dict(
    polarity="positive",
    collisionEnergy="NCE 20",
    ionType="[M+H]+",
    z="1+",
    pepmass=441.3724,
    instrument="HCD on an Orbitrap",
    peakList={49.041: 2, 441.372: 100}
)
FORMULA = C30H48O2
